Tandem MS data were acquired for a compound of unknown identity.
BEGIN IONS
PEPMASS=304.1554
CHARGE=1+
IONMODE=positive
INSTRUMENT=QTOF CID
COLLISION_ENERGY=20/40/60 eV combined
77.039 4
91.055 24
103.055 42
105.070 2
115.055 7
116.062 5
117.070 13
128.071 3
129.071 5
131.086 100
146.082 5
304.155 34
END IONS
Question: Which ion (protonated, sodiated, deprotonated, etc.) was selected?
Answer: [M+H]+
Question: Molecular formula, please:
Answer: C17H21NO4
Question: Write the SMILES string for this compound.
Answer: O=C(O)C1(O)CCN(C(=O)C2(c3ccccc3)CCC2)CC1
